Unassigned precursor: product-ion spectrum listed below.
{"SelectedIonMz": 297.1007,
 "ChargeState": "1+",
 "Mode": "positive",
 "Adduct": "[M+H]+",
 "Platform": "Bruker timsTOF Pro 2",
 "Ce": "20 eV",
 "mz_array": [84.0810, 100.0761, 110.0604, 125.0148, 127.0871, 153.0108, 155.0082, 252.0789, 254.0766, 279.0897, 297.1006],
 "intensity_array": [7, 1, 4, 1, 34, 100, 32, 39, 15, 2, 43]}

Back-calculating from [M+H]+, 297.1007 - 1.0073 yields a neutral mass of 296.0934 Da.
For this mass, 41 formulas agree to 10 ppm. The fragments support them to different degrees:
C9H14F2N4O5 +0.7 ppm, 80%
C7H16F4N4O2S +1.4 ppm, 64%
C14H17ClN2O3 +2.2 ppm, 80%
C13H17N2O4P +2.8 ppm, 80%
C7H14ClFN8O2 +7.4 ppm, 76%
On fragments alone C14H17ClN2O3 and C9H14F2N4O5 are a draw. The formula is C14H17ClN2O3 (+2.2 ppm, RDBE 7).
So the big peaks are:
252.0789 C13H15ClNO2+, loss of formamide (or NH3 + CO) (CH3NO)
153.0108 C8H6ClO+, loss of C6H12N2O2
127.0871 C6H11N2O+, loss of C8H7ClO2
110.0604 C6H8NO+, loss of C8H10ClNO2
84.0810 C5H10N+, loss of C9H8ClNO3; tetrahydropyridinium (piperidine type)
Here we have 1-(3-chloro-4-methylbenzoyl)-3-hydroxypiperidine-3-carboxamide, C14H17ClN2O3, whose SMILES is Cc1ccc(C(=O)N2CCCC(O)(C(N)=O)C2)cc1Cl.
